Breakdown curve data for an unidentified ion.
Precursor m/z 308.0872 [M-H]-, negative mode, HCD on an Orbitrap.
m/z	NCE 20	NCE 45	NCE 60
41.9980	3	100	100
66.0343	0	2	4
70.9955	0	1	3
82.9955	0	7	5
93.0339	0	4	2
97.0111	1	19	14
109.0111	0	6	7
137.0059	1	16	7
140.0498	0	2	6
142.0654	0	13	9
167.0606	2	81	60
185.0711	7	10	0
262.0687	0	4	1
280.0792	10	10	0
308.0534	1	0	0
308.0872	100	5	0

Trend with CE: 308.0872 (C17H14N3OS-) dominant early, 41.9980 (CNO-) dominant late.
Determine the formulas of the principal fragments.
167.0606 C11H7N2-; 142.0654 C10H8N-; 97.0111 C5H5S-; 41.9980 CNO-
Formula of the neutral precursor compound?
C17H15N3OS
Known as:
N'-[(3-methyl-2-thienyl)methylene]-4-(1H-pyrrol-1-yl)benzohydrazide
Structure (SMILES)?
Cc1ccsc1C=NNC(=O)c1ccc(-n2cccc2)cc1
